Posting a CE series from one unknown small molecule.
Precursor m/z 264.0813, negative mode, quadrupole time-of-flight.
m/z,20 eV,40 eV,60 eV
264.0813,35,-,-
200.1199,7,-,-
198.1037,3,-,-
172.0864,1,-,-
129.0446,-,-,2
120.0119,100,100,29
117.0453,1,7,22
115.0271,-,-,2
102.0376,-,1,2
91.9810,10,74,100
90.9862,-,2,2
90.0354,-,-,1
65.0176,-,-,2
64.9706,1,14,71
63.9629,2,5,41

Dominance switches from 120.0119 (C3H6NO2S-) to 91.9810 (CH2NO2S-) across the collision energy range.
Adduct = [M-H]-
Formula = C12H15N3O2S
Smiles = N#Cc1ccc(NCCN2CCCS2(=O)=O)cc1
